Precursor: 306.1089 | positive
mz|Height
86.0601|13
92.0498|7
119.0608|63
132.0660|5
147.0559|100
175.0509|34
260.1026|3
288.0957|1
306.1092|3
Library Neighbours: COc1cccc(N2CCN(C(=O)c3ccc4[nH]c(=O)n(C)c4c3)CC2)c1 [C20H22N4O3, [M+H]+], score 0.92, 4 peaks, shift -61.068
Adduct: [M+H]+
Formula: C14H15N3O5
Fragments: 175.0509 C9H7N2O2+, 147.0559 C8H7N2O+, 132.0660 C5H10NO3+, 119.0608 C7H7N2+, 86.0601 C4H8NO+
Smiles: O=C(O)C1COCCN1C(=O)Cn1c(=O)[nH]c2ccccc21
Name: 4-[2-(2-oxo-2,3-dihydro-1H-1,3-benzodiazol-1-yl)acetyl]morpholine-3-carboxylic acid
Instrument: Bruker timsTOF Pro 2
Collision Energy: 20/40/60 eV combined
Ccs: 166.7
